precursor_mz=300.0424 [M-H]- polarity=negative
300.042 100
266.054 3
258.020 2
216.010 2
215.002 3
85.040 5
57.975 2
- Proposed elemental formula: C12H10F3N3OS
- In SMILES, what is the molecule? Cc1n[nH]c(SCc2cccc(C(F)(F)F)c2)nc1=O
- Which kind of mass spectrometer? Orbitrap ID-X
- Energy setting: 20% (normalized)
